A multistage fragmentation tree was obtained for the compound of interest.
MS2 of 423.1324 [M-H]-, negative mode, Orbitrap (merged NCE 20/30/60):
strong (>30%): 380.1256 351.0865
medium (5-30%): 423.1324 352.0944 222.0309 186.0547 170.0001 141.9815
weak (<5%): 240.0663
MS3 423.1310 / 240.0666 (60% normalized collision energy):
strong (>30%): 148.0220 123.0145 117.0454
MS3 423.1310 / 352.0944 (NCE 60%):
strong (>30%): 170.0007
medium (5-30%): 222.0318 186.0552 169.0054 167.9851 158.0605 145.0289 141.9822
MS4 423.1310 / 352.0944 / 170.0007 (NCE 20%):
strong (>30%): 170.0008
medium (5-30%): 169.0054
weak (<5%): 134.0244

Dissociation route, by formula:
C20H24ClN2O6-, minus C6H14ClNO3 gives C14H10NO3-
C20H24ClN2O6-, minus C3H5NO gives C17H19ClNO5-, minus C10H14O3 gives C7H5ClNO2-
FORMULA	C20H25ClN2O6
SMILES	CCOc1cc(C2NC(=O)N(C)C(C)=C2C(=O)OCC2CCCO2)cc(Cl)c1O
